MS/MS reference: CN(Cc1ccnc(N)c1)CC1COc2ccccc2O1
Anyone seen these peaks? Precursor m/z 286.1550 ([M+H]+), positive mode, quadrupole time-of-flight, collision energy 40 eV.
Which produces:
strong (>30%): 95.0609
medium (5-30%): 78.0339 108.0686 107.0608 136.0877
weak (<5%): 80.0495 84.0812 286.1553 178.1335 122.0715 192.1024
